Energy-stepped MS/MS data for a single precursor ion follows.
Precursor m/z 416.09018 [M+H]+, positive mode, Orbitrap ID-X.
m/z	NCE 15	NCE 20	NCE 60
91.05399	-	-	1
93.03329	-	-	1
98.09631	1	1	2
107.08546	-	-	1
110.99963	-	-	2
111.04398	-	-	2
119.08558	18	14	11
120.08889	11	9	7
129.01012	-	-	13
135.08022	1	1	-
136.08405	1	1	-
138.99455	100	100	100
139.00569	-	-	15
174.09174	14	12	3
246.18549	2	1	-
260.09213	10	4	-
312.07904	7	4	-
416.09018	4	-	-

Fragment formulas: 260.09213 C14H14NO4+; 174.09174 C11H12NO+; 138.99455 C7H4ClO+
Formula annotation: C21H18ClNO6
Can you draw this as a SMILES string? COc1ccc2c(c1)c(CC(=O)OCC(=O)O)c(C)n2C(=O)c1ccc(Cl)cc1
Title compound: acemetacin
